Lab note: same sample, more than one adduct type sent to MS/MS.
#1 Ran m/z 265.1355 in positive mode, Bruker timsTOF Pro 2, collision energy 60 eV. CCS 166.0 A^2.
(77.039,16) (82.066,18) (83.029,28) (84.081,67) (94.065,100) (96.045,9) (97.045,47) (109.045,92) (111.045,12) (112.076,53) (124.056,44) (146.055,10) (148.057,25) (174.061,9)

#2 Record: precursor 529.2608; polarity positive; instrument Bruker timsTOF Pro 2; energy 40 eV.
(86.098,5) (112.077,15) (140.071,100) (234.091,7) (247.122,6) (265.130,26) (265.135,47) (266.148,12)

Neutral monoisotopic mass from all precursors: 264.1282 from 265.1355 as [M+H]+, 264.1268 from 529.2608 as [2M+H]+.
Elemental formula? C14H17FN2O2
Product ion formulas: from the [M+H]+ precursor, 112.076 C6H10NO+; 109.045 C7H6F+; 97.045 C6H6F+; 94.065 C6H8N+; 84.081 C5H10N+
Substance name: N-(4-fluoro-3-methylphenyl)-1-methyl-2-oxopiperidine-4-carboxamide
Candidate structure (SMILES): Cc1cc(NC(=O)C2CCN(C)C(=O)C2)ccc1F
